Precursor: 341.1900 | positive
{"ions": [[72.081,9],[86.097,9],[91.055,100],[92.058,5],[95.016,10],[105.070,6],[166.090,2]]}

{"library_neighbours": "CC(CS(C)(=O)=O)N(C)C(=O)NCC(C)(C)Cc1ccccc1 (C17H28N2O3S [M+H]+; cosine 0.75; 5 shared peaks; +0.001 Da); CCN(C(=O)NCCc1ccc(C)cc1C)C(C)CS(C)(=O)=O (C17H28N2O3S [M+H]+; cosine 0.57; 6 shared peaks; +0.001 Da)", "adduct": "[M+H]+", "formula": "C17H28N2O3S", "diagnostic_ions": "91.055 = benzyl/tropylium", "rdbe": "5", "smiles": "c1(C(NC(=O)N(CC)C(C)CS(C)(=O)=O)C(C)C)ccccc1", "instrument": "Bruker timsTOF Pro 2", "collision_energy": "60 eV", "ccs": "177.5"}
